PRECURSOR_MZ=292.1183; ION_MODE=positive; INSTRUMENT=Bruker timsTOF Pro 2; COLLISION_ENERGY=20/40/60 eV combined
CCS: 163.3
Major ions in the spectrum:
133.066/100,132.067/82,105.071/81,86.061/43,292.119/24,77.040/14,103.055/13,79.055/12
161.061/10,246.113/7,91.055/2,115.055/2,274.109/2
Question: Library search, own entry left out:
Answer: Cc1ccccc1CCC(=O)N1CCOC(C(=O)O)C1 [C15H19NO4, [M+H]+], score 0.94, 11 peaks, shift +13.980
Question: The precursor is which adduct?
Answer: [M+H]+
Question: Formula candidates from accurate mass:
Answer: C15H17NO5 (+1.2 ppm), C16H21NS2 (-1.8 ppm), C8H15ClFN9 (-4.4 ppm), C9H19F2NO7 (-6.6 ppm), C19H17NS (+9.8 ppm); 27 CHNOPSFCl formulas within 10 ppm
Question: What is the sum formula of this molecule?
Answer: C15H17NO5
Question: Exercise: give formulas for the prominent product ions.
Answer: 133.066 C9H9O+; 132.067 C5H10NO3+; 105.071 C8H9+
Question: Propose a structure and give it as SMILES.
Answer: O=C(O)C1COCCN1C(=O)C1COc2ccccc2C1
